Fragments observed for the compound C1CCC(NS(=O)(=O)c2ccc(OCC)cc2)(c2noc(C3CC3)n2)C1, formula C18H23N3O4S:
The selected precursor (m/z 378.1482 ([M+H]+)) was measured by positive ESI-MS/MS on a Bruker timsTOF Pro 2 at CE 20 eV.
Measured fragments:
mz = 109.0769; intensity = 54; id = C6H9N2+
mz = 177.1028; intensity = 999; id = C10H13N2O+
mz = 185.0274; intensity = 263; id = C8H9O3S+
mz = 202.0538; intensity = 31; id = C8H12NO3S+
mz = 268.1011; intensity = 378; id = C13H18NO3S+
mz = 378.1482; intensity = 26; id = C18H24N3O4S+
CCS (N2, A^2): 190.5
